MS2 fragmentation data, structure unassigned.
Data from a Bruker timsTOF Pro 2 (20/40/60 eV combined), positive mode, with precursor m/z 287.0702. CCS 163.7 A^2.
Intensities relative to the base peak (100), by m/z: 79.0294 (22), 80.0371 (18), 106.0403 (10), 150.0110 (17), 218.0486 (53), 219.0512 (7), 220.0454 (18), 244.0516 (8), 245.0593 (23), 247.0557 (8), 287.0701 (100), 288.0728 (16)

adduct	[M+H]+
formula	C14H11ClN4O
smiles	CC(=O)Nc1c(-c2ccc(Cl)cc2)nc2ncccn12
